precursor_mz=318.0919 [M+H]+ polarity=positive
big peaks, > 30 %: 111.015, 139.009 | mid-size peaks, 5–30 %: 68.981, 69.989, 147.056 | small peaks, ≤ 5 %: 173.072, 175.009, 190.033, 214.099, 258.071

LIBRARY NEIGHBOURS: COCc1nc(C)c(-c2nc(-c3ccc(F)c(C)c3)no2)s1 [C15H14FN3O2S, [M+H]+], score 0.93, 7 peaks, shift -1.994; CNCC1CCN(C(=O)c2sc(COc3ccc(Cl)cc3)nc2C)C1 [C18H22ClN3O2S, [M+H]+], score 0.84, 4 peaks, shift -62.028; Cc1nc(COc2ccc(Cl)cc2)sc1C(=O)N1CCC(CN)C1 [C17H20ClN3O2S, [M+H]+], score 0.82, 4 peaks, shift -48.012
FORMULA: C15H15N3O3S
SMILES: COCc1nc(C)c(-c2nc(-c3ccc(OC)cc3)no2)s1
INSTRUMENT: Bruker timsTOF Pro 2
COLLISION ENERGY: 40 eV
CCS: 178.9
